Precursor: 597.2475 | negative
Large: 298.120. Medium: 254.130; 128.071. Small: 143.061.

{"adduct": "[2M-H]-", "formula": "C16H17N3O3", "groups": "carboxylic acid, amide, benzene ring, piperidine, pyrazole", "smiles": "O=C(O)C1CCCN(C(=O)c2c[nH]nc2-c2ccccc2)C1", "instrument": "Bruker timsTOF Pro 2", "collision_energy": "40 eV", "ccs": "234.1"}
